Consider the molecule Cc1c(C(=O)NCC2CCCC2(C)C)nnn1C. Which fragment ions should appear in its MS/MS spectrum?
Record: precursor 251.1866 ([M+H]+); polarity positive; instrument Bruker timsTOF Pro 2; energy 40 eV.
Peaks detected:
68.0507 28
69.0712 79
70.0669 24
83.0617 37
96.0442 36
96.0817 22
97.0764 29
98.0613 41
111.0561 14
113.0722 16
124.0515 100
Collision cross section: 164.2
